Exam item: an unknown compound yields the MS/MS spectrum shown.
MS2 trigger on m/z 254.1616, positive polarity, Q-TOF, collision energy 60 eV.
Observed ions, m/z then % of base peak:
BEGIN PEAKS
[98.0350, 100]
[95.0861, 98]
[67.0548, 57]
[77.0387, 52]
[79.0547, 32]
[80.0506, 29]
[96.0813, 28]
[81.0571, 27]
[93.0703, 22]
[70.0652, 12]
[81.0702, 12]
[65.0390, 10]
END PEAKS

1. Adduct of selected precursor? [M+H]+
2. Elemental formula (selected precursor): C11H20N5O2+
3. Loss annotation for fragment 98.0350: C8H16N2O
4. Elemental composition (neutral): C11H19N5O2
5. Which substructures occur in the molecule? amide; primary amine
6. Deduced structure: CC1(N)CCCCC1C(=O)NCc1n[nH]c(=O)[nH]1
7. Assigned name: 2-amino-2-methyl-N-[(5-oxo-4,5-dihydro-1H-1,2,4-triazol-3-yl)methyl]cyclohexane-1-carboxamide
